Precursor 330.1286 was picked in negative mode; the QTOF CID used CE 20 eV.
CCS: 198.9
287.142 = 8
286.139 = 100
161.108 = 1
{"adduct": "[M-H]-", "formula": "C17H21N3O2S", "precursor_ion": "C17H20N3O2S-", "fragments": "286.139 C16H20N3S-", "smiles": "CC(C)(C)c1ncc2c(n1)CCN(Cc1csc(C(=O)O)c1)C2"}
